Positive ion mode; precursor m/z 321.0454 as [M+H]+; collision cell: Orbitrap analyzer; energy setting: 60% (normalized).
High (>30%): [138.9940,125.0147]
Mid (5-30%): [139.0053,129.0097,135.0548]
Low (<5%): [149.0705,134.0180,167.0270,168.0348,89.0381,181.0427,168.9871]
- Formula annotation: C15H13ClN2O2S
- SMILES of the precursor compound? O=C(CSc1nc(=O)[nH]c2c1CCC2)c1ccc(Cl)cc1
